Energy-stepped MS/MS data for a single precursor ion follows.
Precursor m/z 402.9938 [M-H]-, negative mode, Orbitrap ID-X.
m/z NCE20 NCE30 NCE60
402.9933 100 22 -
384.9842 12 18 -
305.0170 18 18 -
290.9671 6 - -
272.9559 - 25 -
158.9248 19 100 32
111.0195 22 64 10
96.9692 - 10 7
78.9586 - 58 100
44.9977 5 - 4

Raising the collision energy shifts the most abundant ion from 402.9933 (C9H13N2O12P2-) to 78.9586 (O3P-).
{"fragments": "384.9842 C9H11N2O11P2-, 305.0170 C9H10N2O8P-, 158.9248 HO6P2-, 111.0195 C4H3N2O2-, 78.9586 O3P-", "formula": "C9H14N2O12P2", "smiles": "n1(C2OC(COP(=O)(O)OP(=O)(O)O)C(O)C2O)ccc(=O)[nH]c1=O", "name": "UDP", "reported_from": "Homo sapiens, Escherichia coli, among others"}
